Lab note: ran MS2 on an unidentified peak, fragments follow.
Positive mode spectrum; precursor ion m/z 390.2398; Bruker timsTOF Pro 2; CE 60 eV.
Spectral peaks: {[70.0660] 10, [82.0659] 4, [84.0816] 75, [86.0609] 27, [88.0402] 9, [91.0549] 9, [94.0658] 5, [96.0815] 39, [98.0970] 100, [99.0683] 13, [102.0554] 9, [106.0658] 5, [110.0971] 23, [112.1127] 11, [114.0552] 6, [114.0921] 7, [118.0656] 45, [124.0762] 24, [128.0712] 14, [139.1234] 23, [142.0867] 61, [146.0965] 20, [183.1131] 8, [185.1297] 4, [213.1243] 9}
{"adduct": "[M+H]+", "precursor_ion": "C21H32N3O4+", "fragments": "142.0867 C7H12NO2+; 124.0762 C7H10NO+; 118.0656 C8H8N+; 110.0971 C7H12N+; 98.0970 C6H12N+; 96.0815 C6H10N+; 86.0609 C4H8NO+; 84.0816 C5H10N+", "formula": "C21H31N3O4", "groups": "carboxylic acid, lactam, tertiary amine, benzene ring, morpholine", "smiles": "CN(CC1OCCN(C)C1c1ccccc1)C1CCCCN(CC(=O)O)C1=O"}
